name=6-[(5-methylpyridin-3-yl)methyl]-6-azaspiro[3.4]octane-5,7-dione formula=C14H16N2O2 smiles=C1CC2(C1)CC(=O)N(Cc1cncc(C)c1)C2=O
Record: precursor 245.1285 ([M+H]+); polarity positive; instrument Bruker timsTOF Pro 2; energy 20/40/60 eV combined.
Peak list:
77.039 10
79.055 7
92.050 2
93.058 3
94.065 4
106.065 36
144.082 2
145.077 3
149.072 3
171.092 3
217.098 81
245.130 100
